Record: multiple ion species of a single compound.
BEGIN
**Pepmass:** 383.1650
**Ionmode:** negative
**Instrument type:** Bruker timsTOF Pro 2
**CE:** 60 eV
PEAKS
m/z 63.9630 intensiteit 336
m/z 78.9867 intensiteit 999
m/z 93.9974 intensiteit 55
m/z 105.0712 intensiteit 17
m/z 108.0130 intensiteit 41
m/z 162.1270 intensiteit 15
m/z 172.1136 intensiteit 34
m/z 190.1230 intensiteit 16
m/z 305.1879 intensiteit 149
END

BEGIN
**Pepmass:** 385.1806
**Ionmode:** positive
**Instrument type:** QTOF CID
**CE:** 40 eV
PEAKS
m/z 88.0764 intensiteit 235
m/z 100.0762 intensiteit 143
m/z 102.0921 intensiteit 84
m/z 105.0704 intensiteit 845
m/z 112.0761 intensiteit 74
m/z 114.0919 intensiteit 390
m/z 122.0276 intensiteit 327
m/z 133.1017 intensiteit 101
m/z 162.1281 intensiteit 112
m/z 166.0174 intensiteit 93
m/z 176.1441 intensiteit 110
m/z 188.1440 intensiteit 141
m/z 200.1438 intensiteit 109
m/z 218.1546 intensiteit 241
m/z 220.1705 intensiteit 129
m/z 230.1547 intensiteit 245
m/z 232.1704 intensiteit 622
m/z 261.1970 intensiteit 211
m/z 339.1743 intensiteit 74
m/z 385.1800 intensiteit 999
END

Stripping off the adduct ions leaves 384.1723 from 383.1650 as [M-H]-; 384.1733 from 385.1806 as [M+H]+.
{"formula": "C18H28N2O5S", "fragments": "from the [M-H]- precursor, 305.1879 C17H25N2O3-, 108.0130 C2H6NO2S-, 93.9974 CH4NO2S-, 78.9867 CH3O2S-, 63.9630 O2S-", "name": "2-[N-({4-[3-(2-methylphenyl)propyl]morpholin-2-yl}methyl)methanesulfonamido]acetic acid", "smiles": "Cc1ccccc1CCCN1CCOC(CN(CC(=O)O)S(C)(=O)=O)C1"}
